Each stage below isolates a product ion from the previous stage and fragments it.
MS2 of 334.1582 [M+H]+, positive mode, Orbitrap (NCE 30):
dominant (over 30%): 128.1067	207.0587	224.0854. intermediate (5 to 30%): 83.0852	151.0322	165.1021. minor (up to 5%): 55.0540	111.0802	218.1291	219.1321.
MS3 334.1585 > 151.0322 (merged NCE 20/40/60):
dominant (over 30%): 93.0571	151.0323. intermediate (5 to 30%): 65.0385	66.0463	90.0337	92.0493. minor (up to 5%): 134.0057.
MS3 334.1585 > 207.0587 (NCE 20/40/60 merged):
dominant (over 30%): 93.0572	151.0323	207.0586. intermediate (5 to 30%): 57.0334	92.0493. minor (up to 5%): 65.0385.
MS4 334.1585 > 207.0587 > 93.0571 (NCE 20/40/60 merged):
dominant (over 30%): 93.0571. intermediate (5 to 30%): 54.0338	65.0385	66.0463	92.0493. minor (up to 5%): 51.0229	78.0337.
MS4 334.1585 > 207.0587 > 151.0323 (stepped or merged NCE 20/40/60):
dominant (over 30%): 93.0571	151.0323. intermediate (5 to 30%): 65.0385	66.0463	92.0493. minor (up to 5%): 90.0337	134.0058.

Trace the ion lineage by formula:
C17H24N3O2S+ -(C10H17NO2)-> C7H7N2S+
C17H24N3O2S+ -(C7H13NO)-> C10H11N2OS+ -(C4H4NOS)-> C6H7N+
C17H24N3O2S+ -(C7H13NO)-> C10H11N2OS+ -(C3H4O)-> C7H7N2S+
Question: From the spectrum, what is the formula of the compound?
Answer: C17H23N3O2S
Question: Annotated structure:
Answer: CCC(=O)Nc1cccc(NC(=S)NC(=O)C2CCCCC2)c1
